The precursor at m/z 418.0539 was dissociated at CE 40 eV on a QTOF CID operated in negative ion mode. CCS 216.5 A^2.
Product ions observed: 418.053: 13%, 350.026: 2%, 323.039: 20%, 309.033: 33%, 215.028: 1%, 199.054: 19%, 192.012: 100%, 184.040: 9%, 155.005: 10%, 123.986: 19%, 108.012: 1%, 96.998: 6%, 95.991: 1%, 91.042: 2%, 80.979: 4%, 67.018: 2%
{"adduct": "[M-H]-", "formula": "C18H17N3O5S2", "smiles": "CN(C)S(=O)(=O)c1cccc(NC(=O)c2ccc(NC(=O)c3ccco3)s2)c1"}
